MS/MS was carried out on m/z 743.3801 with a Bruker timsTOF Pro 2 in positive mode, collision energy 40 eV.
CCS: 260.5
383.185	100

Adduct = [2M+Na]+
Formula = C22H24N4O
